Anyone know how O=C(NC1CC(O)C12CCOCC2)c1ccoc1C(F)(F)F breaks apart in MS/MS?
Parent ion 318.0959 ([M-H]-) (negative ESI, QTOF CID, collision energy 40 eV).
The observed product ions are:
**S [>30%]** 87.0057 / 135.0061
**M [5-30%]** 115.0002
CCS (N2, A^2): 165.7
